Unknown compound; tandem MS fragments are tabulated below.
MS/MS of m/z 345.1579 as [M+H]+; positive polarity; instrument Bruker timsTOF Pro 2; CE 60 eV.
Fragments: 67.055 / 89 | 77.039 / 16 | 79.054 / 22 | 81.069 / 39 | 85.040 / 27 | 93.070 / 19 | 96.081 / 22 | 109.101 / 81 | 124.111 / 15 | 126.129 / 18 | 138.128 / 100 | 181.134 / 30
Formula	C17H20N4O4
Smiles	n1oc(CN2C(=O)NC3(CCCCCCC3)C2=O)nc1-c1ccoc1
